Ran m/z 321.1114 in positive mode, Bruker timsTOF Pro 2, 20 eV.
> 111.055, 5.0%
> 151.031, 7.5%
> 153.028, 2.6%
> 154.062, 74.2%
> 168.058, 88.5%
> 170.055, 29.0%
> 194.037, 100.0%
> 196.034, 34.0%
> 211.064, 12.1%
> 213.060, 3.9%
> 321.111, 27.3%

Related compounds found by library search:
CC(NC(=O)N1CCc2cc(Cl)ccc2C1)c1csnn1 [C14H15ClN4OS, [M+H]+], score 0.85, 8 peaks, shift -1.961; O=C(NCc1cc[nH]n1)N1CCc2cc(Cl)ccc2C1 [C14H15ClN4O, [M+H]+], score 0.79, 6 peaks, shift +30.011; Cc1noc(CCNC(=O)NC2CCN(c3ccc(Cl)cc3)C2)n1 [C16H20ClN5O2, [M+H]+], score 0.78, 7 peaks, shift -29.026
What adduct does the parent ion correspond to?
[M+H]+
Formula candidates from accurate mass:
C15H17ClN4O2 (+0.4 ppm), C10H20ClF3N4S (-2.5 ppm), C15H19F3O2S (-5.2 ppm), C11H10F2N10 (-5.2 ppm), C14H22Cl2N2O2 (-5.3 ppm); 70 CHNOPSFCl formulas within 10 ppm
What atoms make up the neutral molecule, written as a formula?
C15H17ClN4O2
What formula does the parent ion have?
C15H18ClN4O2+
Main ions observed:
194.037 C10H9ClNO+; 168.058 C9H11ClN+; 154.062 C6H8N3O2+
Degrees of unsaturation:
9
Give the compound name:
5-chloro-N-[2-(3-methyl-1,2,4-oxadiazol-5-yl)ethyl]-1,2,3,4-tetrahydroisoquinoline-2-carboxamide
Predicted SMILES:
Cc1noc(CCNC(=O)N2CCc3c(Cl)cccc3C2)n1
